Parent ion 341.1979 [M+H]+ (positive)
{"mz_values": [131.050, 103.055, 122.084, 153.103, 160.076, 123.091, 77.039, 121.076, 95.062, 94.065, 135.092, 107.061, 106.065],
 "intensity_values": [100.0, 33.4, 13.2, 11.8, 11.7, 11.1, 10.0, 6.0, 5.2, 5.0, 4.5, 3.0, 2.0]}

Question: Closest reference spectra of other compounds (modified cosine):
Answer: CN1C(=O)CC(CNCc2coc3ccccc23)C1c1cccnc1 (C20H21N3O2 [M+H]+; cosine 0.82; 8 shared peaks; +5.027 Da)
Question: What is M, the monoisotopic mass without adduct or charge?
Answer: 340.1899
Question: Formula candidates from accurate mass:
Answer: C19H24N4O2 (+2.1 ppm), C17H29N2O3P (-2.8 ppm), C9H22F2N10O2 (+3.2 ppm), C15H20N10 (+9.9 ppm); 39 CHNOPSFCl formulas within 10 ppm
Question: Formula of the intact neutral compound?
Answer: C19H24N4O2
Question: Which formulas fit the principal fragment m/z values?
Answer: 160.076 C10H10NO+; 153.103 C8H13N2O+; 131.050 C9H7O+; 122.084 C7H10N2+; 103.055 C8H7+
Question: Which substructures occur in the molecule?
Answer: lactam, secondary amine, benzene ring, pyrazole
Question: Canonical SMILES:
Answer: C(NCC1CCOC1c1ccnn1C)c1ccc2c(c1)C(=O)NCC2
Question: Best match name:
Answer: 7-[({[(2R,3S)-2-(1-methyl-1H-pyrazol-5-yl)oxolan-3-yl]methyl}amino)methyl]-1,2,3,4-tetrahydroisoquinolin-1-one
Question: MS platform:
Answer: Bruker timsTOF Pro 2
Question: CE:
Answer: 60 eV
Question: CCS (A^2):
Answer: 176.1
